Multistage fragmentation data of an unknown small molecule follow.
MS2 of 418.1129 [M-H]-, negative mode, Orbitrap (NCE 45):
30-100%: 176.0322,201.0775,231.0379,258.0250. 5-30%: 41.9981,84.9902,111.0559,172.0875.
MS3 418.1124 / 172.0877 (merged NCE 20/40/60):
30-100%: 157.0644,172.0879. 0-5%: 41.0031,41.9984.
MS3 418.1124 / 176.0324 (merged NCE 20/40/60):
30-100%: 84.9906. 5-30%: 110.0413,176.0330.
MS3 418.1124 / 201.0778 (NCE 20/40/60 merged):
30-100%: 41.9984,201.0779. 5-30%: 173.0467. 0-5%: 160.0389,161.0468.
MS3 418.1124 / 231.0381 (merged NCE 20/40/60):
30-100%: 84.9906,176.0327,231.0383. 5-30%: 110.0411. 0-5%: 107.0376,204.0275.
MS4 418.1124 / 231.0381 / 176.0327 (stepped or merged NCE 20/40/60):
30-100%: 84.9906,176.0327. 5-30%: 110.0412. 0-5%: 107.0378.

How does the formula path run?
C19H15F3N5O3-, minus C12H10N4O2 gives C7H5F3NO-
C19H15F3N5O3-, minus C9H6F3NO2 gives C10H9N4O-
What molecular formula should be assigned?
C19H16F3N5O3
Q: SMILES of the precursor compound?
O=C(Cn1nc(-c2cccnc2)n(C2CC2)c1=O)Nc1ccc(OC(F)(F)F)cc1
